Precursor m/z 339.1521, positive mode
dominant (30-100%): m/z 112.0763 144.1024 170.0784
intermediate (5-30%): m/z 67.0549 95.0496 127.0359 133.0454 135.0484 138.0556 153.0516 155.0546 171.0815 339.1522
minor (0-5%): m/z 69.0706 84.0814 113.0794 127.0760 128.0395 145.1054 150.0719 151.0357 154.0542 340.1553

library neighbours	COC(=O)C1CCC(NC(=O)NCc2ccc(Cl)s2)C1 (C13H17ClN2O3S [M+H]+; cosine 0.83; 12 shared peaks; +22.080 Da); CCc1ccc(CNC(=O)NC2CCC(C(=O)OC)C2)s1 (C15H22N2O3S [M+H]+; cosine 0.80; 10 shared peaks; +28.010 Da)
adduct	[M+H]+
formula	C17H20F2N2O3
smiles	COC(=O)C1CCC(NC(=O)NC2CC2c2c(F)cccc2F)C1
name	methyl (1S,3R)-3-({[(1R,2S)-2-(2,6-difluorophenyl)cyclopropyl]carbamoyl}amino)cyclopentane-1-carboxylate
instrument	Bruker timsTOF Pro 2
collision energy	20/40/60 eV combined
ccs	177.5
